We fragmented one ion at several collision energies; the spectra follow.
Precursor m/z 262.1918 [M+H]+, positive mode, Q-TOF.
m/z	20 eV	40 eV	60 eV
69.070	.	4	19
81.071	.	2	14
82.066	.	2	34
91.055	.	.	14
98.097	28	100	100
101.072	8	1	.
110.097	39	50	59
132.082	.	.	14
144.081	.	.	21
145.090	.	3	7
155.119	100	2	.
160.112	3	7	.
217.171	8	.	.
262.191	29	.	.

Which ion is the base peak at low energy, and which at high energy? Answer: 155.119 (C8H15N2O+) and 98.097 (C6H12N+), respectively.
Fragments	155.119 C8H15N2O+, 144.081 C10H10N+, 132.082 C9H10N+, 110.097 C7H12N+, 98.097 C6H12N+, 91.055 C7H7+, 82.066 C5H8N+, 81.071 C6H9+
Formula	C15H23N3O
Smiles	c1cc(NC2CCN(C(C)C(N)=O)CC2)ccc1C
